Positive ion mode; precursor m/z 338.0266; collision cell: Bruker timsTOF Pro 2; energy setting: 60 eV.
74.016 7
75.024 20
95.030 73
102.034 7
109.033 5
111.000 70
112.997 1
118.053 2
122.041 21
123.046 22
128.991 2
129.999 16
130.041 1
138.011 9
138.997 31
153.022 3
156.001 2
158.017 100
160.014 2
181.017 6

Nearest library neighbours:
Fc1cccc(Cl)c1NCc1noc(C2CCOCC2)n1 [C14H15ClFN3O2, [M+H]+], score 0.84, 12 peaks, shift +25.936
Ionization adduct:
[M+H]+
MolecularFormula:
C15H10Cl2FN3O
Annotated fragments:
158.017 C7H6ClFN+, 129.999 C6H4ClF+, 122.041 C7H5FN+, 111.000 C6H4Cl+, 95.030 C6H4F+
Resolved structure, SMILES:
Fc1ccc(NCc2nnc(-c3cccc(Cl)c3)o2)c(Cl)c1
